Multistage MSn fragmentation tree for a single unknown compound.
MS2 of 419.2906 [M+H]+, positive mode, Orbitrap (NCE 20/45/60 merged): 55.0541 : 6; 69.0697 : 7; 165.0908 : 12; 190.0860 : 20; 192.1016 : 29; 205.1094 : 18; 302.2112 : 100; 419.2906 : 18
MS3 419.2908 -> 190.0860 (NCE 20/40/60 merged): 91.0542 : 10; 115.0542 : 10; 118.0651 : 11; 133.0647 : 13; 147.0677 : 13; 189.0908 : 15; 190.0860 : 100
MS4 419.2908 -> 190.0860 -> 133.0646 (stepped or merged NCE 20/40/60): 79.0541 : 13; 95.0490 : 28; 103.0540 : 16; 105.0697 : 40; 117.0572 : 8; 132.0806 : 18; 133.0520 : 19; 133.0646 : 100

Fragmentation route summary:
C24H39N2O4+ -(C13H27NO2)-> C11H12NO2+ -(C2H3NO)-> C9H9O+
Question: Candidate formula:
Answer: C24H38N2O4
Question: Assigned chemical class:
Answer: Organic acids and derivatives / Carboxylic acids and derivatives
Question: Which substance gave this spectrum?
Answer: Valbenazine
Question: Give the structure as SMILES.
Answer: COc1cc2c(cc1OC)C1CC(OC(=O)C(N)C(C)C)C(CC(C)C)CN1CC2
